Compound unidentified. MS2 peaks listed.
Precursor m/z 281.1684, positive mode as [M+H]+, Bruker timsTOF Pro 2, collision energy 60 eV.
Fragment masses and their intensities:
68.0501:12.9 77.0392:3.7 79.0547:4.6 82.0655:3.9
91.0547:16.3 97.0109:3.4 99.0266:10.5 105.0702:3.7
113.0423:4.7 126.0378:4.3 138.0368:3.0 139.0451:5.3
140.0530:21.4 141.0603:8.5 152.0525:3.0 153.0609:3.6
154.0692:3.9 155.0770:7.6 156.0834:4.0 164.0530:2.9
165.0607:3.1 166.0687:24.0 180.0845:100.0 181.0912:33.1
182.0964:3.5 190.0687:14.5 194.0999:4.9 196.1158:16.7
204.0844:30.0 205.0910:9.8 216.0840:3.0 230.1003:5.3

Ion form [M+H]+; neutral M computed as 281.1684 - 1.0073 = 280.1611.
Searched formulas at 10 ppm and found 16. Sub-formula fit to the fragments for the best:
C15H24N2OS +0.7 ppm, 97%
C12H25FN2O2S -3.4 ppm, 14%
C12H22F2N2O3 +4.5 ppm, 69%
C8H21FN8S +6.2 ppm, 90%
C15H21FN2O2 +8.6 ppm, 24%
C15H24N2OS accounts for the largest share of fragment intensity and is selected (+0.7 ppm, RDBE 5).
Major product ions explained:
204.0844 C12H14NS+, loss of C3H11NO
196.1158 C11H18NS+, loss of C4H7NO
180.0845 C10H14NS+, loss of C5H11NO
166.0687 C9H12NS+, loss of C6H13NO
140.0530 C7H10NS+, loss of C8H15NO
Possible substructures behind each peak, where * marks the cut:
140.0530 *c1nc(C(C)(C)C)cs1
The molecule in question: 3-[(4-tert-butyl-1,3-thiazol-2-yl)methyl]-8-azabicyclo[3.2.1]octan-3-ol (C15H24N2OS), SMILES CC(C)(C)c1csc(CC2(O)CC3CCC(C2)N3)n1.
A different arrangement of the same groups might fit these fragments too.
